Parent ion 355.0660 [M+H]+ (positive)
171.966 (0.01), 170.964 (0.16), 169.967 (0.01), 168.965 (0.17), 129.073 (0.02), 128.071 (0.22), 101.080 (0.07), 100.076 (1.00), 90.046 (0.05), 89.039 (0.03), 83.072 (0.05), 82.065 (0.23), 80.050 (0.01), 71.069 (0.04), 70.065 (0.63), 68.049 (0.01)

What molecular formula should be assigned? C15H19BrN2O3. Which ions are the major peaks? 100.076 C5H10NO+, 82.065 C5H8N+, 70.065 C4H8N+. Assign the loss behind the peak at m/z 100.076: C10H10BrNO2. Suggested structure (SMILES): CN(Cc1ccccc1Br)C(=O)CN1CCCC1C(=O)O. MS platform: Bruker timsTOF Pro 2. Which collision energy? 60 eV. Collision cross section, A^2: 171.8.
